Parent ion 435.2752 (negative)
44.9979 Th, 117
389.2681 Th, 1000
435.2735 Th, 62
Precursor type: [M+HCOO]-
Monoisotopic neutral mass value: 390.2770
Possible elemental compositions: C24H38O4 (0.0 ppm), C22H40F2OS (+0.5 ppm), C25H39FS (+3.5 ppm); 11 CHNOPSFCl formulas within 5 ppm
MolecularFormula: C24H38O4
Major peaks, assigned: 389.2681 C24H37O4-, 44.9979 CHO2-
Assign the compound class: Bile acids, alcohols and derivatives
Output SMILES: CC(CCC(=O)O)C1CCC2C3C(=O)CC4CC(O)CCC4(C)C3CCC12C
Identify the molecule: 3a,7k-chenodeoxy-cholic-acid
MS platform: Orbitrap ID-X
CE: NCE 15
